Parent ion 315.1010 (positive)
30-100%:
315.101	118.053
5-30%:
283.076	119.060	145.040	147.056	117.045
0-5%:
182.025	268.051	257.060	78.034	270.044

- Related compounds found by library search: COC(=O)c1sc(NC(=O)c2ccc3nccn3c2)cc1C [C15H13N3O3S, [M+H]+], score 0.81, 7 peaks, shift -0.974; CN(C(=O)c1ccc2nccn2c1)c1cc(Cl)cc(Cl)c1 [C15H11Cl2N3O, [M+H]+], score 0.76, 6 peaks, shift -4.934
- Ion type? [M+H]+
- Give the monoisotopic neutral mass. 314.0934
- Formula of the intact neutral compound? C16H15ClN4O
- List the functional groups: amide, aniline nitrogen, benzene ring, pyridine, imidazole, aryl chloride
- Molecular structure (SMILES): CN(C)c1ccc(Cl)cc1NC(=O)c1ccc2nccn2c1
- Which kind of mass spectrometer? Bruker timsTOF Pro 2
- Which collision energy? 20/40/60 eV combined
- CCS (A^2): 178.0
